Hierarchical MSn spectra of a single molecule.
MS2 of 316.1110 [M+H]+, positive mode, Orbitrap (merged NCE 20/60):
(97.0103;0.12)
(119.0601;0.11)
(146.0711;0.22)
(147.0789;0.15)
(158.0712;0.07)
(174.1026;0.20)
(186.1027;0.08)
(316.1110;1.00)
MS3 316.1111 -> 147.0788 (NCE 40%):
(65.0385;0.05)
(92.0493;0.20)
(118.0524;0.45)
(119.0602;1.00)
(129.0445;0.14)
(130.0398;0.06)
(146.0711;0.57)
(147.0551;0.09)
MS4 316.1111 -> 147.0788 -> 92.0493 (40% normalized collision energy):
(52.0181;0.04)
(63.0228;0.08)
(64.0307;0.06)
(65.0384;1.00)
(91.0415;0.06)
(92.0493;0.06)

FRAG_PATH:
C16H18N3O2S+ -(C8H9O2S)-> C8H9N3+
So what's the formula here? C16H17N3O2S. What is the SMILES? O=C(Cn1c(NCCCO)nc2ccccc21)c1cccs1.
